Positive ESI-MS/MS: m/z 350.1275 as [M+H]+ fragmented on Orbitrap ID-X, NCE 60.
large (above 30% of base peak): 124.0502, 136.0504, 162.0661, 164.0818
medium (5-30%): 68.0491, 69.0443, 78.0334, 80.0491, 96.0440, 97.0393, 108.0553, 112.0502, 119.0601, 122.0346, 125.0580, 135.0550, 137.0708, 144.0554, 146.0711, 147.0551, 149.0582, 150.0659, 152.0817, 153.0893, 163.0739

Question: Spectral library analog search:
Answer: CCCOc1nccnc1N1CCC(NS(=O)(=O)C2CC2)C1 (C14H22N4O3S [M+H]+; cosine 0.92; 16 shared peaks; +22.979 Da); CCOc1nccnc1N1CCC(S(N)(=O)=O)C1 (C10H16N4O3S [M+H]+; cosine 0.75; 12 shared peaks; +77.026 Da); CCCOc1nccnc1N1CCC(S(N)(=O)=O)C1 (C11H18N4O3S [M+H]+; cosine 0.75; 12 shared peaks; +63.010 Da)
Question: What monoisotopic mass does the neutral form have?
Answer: 349.1209
Question: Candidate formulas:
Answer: C10H26Cl2N5O2P (+0.3 ppm), C13H21F2N5S2 (-1.2 ppm), C15H19N5O3S (-1.8 ppm), C14H27Cl2F2NS (-2.0 ppm), C15H22ClF2N3S (+3.2 ppm); 37 CHNOPSFCl formulas within 5 ppm
Question: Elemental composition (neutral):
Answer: C15H19N5O3S
Question: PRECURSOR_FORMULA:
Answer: C15H20N5O3S+
Question: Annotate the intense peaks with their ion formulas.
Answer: 164.0818 C8H10N3O+; 162.0661 C8H8N3O+; 147.0551 C8H7N2O+; 136.0504 C6H6N3O+; 124.0502 C5H6N3O+
Question: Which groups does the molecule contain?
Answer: sulfonamide; pyridine; pyrrolidine
Question: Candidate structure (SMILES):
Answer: CCOc1nccnc1N1CCC(NS(=O)(=O)c2cccnc2)C1
Question: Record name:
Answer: N-[1-(3-ETHOXYPYRAZIN-2-YL)PYRROLIDIN-3-YL]PYRIDINE-3-SULFONAMIDE
